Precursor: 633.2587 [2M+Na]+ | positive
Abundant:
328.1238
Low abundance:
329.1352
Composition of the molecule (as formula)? C13H18F3N3O2. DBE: 5. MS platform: Bruker timsTOF Pro 2. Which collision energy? 40 eV. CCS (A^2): 247.0.
